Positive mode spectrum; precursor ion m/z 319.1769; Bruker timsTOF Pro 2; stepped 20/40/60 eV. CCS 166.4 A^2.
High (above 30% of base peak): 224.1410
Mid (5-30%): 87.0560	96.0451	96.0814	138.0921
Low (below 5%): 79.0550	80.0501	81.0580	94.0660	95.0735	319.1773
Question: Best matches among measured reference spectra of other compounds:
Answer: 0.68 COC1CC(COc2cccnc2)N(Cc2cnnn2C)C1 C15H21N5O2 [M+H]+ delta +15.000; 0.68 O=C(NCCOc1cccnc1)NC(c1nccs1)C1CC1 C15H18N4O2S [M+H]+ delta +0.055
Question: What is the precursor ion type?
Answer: [M+H]+
Question: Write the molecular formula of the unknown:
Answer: C16H22N4O3
Question: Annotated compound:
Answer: 3-[1-(3,5-dimethyl-1,2-oxazol-4-yl)propan-2-yl]-1-[2-(pyridin-3-yloxy)ethyl]urea
Question: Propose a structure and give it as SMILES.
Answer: Cc1noc(C)c1CC(C)NC(=O)NCCOc1cccnc1
